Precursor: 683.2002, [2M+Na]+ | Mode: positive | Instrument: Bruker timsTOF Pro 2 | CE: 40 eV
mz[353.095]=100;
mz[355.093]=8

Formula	C14H19FN2O4S
